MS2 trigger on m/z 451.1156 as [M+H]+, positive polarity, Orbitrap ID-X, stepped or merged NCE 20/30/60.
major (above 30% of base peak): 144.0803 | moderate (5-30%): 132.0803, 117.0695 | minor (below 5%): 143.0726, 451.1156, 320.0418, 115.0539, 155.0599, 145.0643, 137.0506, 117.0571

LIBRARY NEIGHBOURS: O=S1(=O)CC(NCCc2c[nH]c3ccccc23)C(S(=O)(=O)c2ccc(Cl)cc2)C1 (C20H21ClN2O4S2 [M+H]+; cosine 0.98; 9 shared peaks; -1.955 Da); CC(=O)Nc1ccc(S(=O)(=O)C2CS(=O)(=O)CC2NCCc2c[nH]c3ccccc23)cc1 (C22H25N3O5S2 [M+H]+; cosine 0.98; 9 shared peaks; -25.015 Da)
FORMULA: C21H23FN2O4S2
SMILES: Cc1cc(S(=O)(=O)C2CS(=O)(=O)CC2NCCc2c[nH]c3ccccc23)ccc1F
